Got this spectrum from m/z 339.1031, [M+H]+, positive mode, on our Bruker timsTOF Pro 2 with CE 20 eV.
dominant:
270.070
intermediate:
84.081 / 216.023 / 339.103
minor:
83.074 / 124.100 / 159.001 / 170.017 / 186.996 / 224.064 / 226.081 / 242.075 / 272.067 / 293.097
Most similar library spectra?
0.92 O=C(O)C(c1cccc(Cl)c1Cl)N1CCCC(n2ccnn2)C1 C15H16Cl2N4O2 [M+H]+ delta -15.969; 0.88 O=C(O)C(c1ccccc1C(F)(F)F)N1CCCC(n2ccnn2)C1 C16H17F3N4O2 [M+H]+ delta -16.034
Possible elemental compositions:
C15H16ClFN4O2 (+3.7 ppm), C10H14ClF3N8 (-7.0 ppm), C18H23ClS2 (+8.4 ppm); 93 CHNOPSFCl formulas within 10 ppm
So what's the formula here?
C15H16ClFN4O2
Rings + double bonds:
9
Putative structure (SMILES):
O=C(O)C(c1c(F)cccc1Cl)N1CCCC(n2ccnn2)C1
